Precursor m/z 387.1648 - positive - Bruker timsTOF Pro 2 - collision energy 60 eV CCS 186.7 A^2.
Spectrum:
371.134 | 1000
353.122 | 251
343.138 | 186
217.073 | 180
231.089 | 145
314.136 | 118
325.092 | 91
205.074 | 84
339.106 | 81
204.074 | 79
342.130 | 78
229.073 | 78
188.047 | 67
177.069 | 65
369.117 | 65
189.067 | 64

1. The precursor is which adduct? [M+H]+
2. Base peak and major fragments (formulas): 371.134 C16H18F3N4O3+, 353.122 C16H16F3N4O2+, 343.138 C15H18F3N4O2+, 339.106 C15H14F3N4O2+, 325.092 C14H12F3N4O2+
3. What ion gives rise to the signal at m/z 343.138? C15H18F3N4O2+
4. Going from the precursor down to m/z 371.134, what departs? CH4
5. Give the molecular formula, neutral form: C17H21F3N4O3
6. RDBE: 8
7. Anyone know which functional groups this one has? alcohol; methoxy; aniline nitrogen; benzene ring; piperidine; pyrimidine; trifluoromethyl
8. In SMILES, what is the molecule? COc1cc2nc(N3CCC(C(F)(F)F)C(CO)C3)nc(N)c2cc1OC
